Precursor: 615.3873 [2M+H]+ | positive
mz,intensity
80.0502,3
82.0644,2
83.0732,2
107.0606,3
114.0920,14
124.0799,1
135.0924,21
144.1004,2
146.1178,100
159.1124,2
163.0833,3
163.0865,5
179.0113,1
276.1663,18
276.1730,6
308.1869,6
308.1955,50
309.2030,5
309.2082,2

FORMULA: C16H25N3O3
FRAGMENTS: 308.1955 C16H26N3O3+, 146.1178 C7H16NO2+, 135.0924 C8H11N2+
RDBE: 6
SMILES: O(C)CC1CC(OC)CN1C(=O)Cc1n[nH]c2c1CCCC2
INSTRUMENT: Bruker timsTOF Pro 2
COLLISION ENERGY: 60 eV
CCS: 254.2
